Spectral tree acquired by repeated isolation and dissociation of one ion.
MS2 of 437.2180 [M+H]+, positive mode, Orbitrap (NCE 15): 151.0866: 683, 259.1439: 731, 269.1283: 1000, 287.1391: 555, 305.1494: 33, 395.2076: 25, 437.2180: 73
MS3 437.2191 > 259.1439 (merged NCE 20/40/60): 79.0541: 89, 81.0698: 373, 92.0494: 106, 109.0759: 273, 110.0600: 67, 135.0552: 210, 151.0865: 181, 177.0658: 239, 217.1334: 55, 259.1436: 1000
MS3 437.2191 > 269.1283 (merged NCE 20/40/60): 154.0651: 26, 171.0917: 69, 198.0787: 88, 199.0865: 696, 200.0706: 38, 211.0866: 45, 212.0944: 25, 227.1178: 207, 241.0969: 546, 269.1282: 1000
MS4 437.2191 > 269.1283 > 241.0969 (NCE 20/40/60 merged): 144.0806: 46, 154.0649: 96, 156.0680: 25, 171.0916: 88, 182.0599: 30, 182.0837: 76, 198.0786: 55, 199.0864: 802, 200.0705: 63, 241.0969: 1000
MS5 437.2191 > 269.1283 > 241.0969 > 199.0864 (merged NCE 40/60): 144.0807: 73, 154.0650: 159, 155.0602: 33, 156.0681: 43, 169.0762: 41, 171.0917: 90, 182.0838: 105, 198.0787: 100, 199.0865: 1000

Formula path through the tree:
C24H29N4O4+ -(C9H10N2O2)-> C15H19N2O2+
C24H29N4O4+ -(C8H12N2O2)-> C16H17N2O2+ -(C2H4)-> C14H13N2O2+ -(C2H2O)-> C12H11N2O+
Composition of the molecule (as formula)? C24H28N4O4. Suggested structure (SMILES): CC(=O)Nc1cccc(NC(=O)C2CCC(C(=O)Nc3cccc(NC(C)=O)c3)CC2)c1.
